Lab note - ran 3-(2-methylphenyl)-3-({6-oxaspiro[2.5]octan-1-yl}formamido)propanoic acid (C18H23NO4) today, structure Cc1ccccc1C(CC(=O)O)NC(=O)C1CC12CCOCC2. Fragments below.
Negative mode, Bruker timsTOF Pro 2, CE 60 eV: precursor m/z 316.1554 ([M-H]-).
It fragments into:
154.089 , 8 | 124.075 , 38 | 120.045 , 42 | 108.046 , 20 | 106.066 , 7 | 93.072 , 100 | 93.037 , 12 | 81.070 , 15
Collision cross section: 181.1
